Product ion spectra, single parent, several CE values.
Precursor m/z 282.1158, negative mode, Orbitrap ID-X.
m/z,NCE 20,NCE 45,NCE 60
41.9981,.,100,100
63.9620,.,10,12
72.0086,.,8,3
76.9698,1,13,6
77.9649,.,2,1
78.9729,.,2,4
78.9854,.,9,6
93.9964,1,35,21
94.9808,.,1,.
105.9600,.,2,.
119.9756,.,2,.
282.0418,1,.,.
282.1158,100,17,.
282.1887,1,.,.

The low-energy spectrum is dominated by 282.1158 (C14H20NO3S-), the high-energy spectrum by 41.9981 (CNO-).
ADDUCT: [M-H]-
FORMULA: C14H21NO3S
CLASS: Prenol lipids / Monoterpenoids
SMILES: O=S(C)(=O)NC(=O)C(C)c1ccc(CC(C)C)cc1
NAME: reparixin
